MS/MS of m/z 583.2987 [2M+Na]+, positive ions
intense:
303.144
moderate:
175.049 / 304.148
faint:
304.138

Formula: C13H20N4O3. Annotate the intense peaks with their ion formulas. 303.144 C13H20N4NaO3+; 175.049 C9H7N2O2+. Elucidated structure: Cc1cc(NC(=O)CCN2CCCCC2C(N)=O)no1. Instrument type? Bruker timsTOF Pro 2. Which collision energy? 40 eV. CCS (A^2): 250.2.
